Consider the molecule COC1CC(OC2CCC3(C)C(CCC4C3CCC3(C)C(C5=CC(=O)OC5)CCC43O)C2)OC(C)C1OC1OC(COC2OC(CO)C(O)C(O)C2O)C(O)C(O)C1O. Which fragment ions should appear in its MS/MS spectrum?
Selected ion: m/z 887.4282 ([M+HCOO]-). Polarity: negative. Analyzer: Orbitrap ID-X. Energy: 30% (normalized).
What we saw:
strong (>30%): 71.0135 89.0241 101.0242 113.0242 161.0454
medium (5-30%): 59.0135 73.0292 119.0348
